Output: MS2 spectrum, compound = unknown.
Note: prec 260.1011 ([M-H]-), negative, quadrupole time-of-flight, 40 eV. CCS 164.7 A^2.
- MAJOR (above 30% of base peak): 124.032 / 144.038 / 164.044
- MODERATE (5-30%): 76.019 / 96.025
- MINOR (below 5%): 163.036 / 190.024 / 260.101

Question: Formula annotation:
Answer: C11H14F3N3O
Question: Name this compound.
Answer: N-[4-methyl-3-(trifluoromethyl)-1H-pyrazol-5-yl]cyclopentanecarboxamide
Question: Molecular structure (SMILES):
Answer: Cc1c(C(F)(F)F)n[nH]c1NC(=O)C1CCCC1
